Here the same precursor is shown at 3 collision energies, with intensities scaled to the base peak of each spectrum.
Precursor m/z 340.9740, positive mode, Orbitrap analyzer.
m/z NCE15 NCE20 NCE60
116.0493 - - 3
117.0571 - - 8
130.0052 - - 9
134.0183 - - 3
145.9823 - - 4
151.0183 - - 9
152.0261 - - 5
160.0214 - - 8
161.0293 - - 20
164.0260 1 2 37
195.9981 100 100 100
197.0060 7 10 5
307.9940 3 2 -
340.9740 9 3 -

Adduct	[M+H]+
Fragments	197.0060 C9H8ClNS+, 195.9981 C9H7ClNS+, 161.0293 C9H7NS+
Formula	C14H10Cl2N2S2
Smiles	c1cc(Cl)cnc1SCC#CCSc1ccc(Cl)cn1
